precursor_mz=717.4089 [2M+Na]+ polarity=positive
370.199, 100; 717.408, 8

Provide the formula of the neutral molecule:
C20H29NO4
Major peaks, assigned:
370.199 C20H29NNaO4+
MS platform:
Bruker timsTOF Pro 2
Energy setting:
stepped 20/40/60 eV
Collision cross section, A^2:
274.3
